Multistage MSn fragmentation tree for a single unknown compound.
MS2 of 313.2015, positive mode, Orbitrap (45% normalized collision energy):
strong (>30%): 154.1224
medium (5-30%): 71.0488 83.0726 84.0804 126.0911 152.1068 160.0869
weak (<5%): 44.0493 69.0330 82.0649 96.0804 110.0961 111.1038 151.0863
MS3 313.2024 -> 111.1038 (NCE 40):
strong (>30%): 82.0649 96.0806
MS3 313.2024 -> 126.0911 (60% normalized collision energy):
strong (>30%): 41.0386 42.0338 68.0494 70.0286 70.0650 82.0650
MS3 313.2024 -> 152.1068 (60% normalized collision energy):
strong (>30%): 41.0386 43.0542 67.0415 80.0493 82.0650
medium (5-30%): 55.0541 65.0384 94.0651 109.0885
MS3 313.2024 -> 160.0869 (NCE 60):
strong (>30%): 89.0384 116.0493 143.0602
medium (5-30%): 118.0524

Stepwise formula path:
C18H25N4O+ -(C9H15NO)-> C9H10N3+
1. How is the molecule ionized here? [M+NH4]+
2. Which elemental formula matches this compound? C18H21N3O
3. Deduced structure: CCc1[nH]ccc1C(=O)N1CCN(C2CC2)c2ccccc21
